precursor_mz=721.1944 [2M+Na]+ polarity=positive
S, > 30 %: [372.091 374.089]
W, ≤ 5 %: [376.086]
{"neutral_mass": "349.1016", "formula": "C17H20ClN3OS", "instrument": "Bruker timsTOF Pro 2", "collision_energy": "stepped 20/40/60 eV", "ccs": "266.6"}
